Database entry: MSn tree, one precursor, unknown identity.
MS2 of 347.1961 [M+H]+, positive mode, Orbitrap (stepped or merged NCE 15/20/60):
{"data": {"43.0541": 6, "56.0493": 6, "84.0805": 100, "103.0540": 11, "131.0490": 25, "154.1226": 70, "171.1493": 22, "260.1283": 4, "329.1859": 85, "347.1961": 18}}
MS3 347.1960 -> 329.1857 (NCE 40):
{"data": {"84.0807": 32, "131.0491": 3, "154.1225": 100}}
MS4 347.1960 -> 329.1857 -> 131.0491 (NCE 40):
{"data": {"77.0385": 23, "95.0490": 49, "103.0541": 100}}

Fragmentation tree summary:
C19H27N2O4+ -(H2O)-> C19H25N2O3+ -(C10H18N2O2)-> C9H7O+
Q: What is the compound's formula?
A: C19H26N2O4
Q: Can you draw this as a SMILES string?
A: CC(C)C(=O)NC1CCCN(C(=O)CCc2ccccc2C(=O)O)C1
